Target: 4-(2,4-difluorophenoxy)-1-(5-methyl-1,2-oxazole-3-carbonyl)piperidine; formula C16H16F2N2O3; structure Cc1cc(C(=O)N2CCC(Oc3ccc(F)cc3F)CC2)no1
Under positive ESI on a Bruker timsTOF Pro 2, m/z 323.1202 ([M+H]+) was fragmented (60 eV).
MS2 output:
• 82.066(7) C5H8N+
• 84.081(4) C5H10N+
• 101.020(5) C5H3F2+
• 110.024(100)
• 110.061(8)
• 113.020(5) C6H3F2+
• 115.036(4) C6H5F2+
• 127.036(4) C7H5F2+
